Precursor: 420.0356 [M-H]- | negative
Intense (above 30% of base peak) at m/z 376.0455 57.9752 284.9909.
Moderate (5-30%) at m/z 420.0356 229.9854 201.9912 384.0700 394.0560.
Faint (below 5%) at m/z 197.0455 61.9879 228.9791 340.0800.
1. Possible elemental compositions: C12H17Cl2N9S2 (+0.8 ppm), C14H14ClF2N5O4S (+1.3 ppm), C22H15NO4S2 (-3.3 ppm), C13H18ClF2NO8S (+4.5 ppm); 136 CHNOPSFCl formulas within 5 ppm
2. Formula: C22H15NO4S2
3. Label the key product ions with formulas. 376.0455 C21H14NO2S2-, 284.9909 C14H7NO2S2-, 57.9752 CNS-
4. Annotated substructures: carboxylic acid, lactam, thioether, benzene ring, furan
5. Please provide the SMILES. O=C(O)c1ccc(-c2ccc(C=C3SC(=S)N(Cc4ccccc4)C3=O)o2)cc1
6. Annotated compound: Leukadherin-1
7. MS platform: Orbitrap ID-X
8. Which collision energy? merged NCE 20/30/60
